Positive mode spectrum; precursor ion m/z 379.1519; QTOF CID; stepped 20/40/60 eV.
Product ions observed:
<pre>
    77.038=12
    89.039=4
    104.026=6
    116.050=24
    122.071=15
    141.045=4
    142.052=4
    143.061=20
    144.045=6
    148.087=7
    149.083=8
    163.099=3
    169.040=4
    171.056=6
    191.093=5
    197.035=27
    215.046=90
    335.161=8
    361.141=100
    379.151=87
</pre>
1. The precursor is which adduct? [M+H]+
2. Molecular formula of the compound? C19H18N6O3
3. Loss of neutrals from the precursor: H2O (water) to 361.141, CO2 (carbon dioxide) to 335.161
4. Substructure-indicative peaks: 77.038 = phenyl
5. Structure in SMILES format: O=C(O)c1cc(C(=O)N2CCN(c3ncccn3)CC2)n(-c2ccccc2)n1
